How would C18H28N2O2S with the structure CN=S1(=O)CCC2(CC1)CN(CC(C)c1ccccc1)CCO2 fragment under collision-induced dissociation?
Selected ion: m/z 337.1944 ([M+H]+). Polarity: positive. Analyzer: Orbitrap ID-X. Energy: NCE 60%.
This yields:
44.049 3
56.049 25
58.065 3
72.044 2
74.060 4
79.054 4
81.070 7
91.054 100
119.085 4
126.091 5
154.122 3
